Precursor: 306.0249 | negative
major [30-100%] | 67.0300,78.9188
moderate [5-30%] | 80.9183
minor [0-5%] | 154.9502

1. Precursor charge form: [M-H]-
2. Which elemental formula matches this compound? C13H14BrN3O
3. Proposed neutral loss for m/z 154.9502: C7H9N3O
4. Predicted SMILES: O=C(NCCCn1ccnc1)c1ccc(Br)cc1
5. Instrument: Bruker timsTOF Pro 2
6. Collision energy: 40 eV
7. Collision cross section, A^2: 165.7
